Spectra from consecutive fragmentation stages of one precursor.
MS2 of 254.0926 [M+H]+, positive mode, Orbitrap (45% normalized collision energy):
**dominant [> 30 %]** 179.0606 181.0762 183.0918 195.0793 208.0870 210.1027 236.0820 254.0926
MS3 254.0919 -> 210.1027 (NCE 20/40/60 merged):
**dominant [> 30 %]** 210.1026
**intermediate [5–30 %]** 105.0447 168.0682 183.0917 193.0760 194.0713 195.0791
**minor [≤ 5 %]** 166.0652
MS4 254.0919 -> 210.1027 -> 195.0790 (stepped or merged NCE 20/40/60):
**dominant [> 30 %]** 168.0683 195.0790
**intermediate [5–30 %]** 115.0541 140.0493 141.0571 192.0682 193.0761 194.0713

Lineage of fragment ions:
C14H12N3O2+ -(CO2)-> C13H12N3+ -(CH3)-> C12H9N3+
Neutral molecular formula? C14H11N3O2. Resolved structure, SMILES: c1cnc2c(c1-c1ccccc1)c(C(=O)O)nn2C.
